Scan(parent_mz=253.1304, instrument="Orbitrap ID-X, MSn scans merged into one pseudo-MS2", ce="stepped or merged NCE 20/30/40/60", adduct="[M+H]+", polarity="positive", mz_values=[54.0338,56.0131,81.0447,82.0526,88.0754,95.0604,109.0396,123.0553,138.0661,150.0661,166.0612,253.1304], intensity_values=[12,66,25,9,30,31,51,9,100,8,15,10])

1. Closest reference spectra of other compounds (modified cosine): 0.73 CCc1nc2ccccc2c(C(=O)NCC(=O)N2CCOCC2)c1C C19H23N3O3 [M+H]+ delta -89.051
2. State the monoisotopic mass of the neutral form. 252.1222
3. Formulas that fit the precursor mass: C8H17FN4O4 (-1.0 ppm), C11H16N4O3 (+3.5 ppm), C10H21ClN2O3 (-3.8 ppm), C9H18F2N4S (+4.4 ppm); 5 CHNOPSFCl formulas within 5 ppm
4. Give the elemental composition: C11H16N4O3
5. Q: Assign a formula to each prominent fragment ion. 138.0661 C6H8N3O+, 109.0396 C5H5N2O+, 56.0131 C2H2NO+
6. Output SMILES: COCCN1CN(C(=O)c2ccnn2C)CC1=O
7. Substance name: 3-(2-methoxyethyl)-1-(1-methyl-1H-pyrazole-5-carbonyl)imidazolidin-4-one
